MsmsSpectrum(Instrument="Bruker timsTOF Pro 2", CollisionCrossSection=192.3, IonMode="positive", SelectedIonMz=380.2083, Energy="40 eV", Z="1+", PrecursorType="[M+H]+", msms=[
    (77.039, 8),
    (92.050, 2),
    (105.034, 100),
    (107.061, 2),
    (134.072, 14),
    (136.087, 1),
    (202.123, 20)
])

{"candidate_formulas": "C21H25N5O2 (+0.5 ppm), C15H30ClF4N3O (-0.9 ppm), C14H30N5O5P (+6.8 ppm), C18H26F5N3 (-9.7 ppm); 43 CHNOPSFCl formulas within 10 ppm", "formula": "C21H25N5O2", "fragments": "202.123 C13H16NO+, 134.072 C7H8N3+, 105.034 C7H5O+", "diagnostic_ions": "105.034 = benzoyl; 77.039 = phenyl", "smiles": "CC1(C(=O)N2CCc3nc(N)ncc3C2)CCCN(C(=O)c2ccccc2)C1"}
